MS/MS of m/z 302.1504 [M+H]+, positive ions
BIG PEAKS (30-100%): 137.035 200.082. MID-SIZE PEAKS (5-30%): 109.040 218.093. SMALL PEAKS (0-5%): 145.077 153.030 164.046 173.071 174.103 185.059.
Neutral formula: C16H19N3O3. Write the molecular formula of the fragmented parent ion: C16H20N3O3+. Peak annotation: 218.093 C11H12N3O2+, 200.082 C11H10N3O+, 137.035 C6H5N2O2+. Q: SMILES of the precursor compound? Cn1ncc(C(=O)O)c1C(=O)N1CC2C3C=CC(C3)C2(C)C1. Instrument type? Bruker timsTOF Pro 2. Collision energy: 40 eV. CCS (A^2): 165.1.
